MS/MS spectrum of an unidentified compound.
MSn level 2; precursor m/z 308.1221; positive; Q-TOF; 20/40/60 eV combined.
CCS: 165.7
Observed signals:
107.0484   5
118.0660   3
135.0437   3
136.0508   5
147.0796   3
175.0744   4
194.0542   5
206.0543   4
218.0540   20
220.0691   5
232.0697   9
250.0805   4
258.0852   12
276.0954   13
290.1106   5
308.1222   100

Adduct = [M+H]+
Neutral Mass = 307.1144
Precursor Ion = C12H17F3N3O3+
Fragments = 276.0954 C11H13F3N3O2+, 258.0852 C11H11F3N3O+, 218.0540 C8H7F3N3O+
Formula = C12H16F3N3O3
Groups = alcohol; methoxy; aniline nitrogen; pyrrolidine; trifluoromethyl
Name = [(2S,4R)-4-methoxy-1-[6-(2,2,2-trifluoroethoxy)pyridazin-3-yl]pyrrolidin-2-yl]methanol
Smiles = C1C(OC)CN(c2ccc(OCC(F)(F)F)nn2)C1CO
